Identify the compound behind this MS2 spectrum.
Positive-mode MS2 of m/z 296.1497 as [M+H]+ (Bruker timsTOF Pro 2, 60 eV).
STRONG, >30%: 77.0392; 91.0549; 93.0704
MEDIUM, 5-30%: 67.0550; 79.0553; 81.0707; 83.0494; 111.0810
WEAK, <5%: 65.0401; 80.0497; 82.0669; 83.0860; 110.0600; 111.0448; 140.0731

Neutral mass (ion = [M+H]+): 296.1497 - 1.0073 = 295.1424 Da.
Mass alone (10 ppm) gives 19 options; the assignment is C15H21NO5, error +1.5 ppm, RDBE 6.
Peak-by-peak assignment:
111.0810 C7H11O+, loss of C8H11NO4
93.0704 C7H9+, loss of C8H13NO5
91.0549 C7H7+, loss of C8H15NO5
81.0707 C6H9+, loss of C9H13NO5
79.0553 C6H7+, loss of C9H15NO5
77.0392 C6H5+, loss of C9H17NO5
67.0550 C5H7+, loss of C10H15NO5
Correct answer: O=C(C1OCC2CCCC21)N1CC2COCC2(C(=O)O)C1 with formula C15H21NO5
